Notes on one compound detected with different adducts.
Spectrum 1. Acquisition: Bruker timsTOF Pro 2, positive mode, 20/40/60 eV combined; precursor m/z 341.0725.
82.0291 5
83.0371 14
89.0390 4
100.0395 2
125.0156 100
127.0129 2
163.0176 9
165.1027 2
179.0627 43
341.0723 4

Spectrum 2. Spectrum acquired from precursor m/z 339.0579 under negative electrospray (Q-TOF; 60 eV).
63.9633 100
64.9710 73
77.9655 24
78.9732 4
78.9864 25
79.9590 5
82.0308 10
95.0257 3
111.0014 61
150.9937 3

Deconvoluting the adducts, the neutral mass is 340.0652 from 341.0725 as [M+H]+, 340.0652 from 339.0579 as [M-H]-.
{"formula": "C15H17ClN2O3S", "fragments": "from the [M+H]+ precursor, 179.0627 C11H12Cl+; 125.0156 C7H6Cl+; 89.0390 C7H5+; 83.0371 C4H5NO+; 82.0291 C4H4NO+", "smiles": "O=S(=O)(Cc1ccno1)NC(c1ccc(Cl)cc1)C1CCC1"}
